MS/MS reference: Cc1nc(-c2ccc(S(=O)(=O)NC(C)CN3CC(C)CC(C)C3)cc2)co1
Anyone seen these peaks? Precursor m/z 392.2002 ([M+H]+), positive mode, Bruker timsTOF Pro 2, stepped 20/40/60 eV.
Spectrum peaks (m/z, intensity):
83.086 / 28, 89.039 / 29, 97.101 / 23, 114.128 / 38, 126.128 / 114, 146.060 / 22, 154.160 / 570, 158.061 / 274, 174.055 / 45, 186.067 / 29, 222.022 / 67, 392.202 / 999
CCS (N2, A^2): 198.0
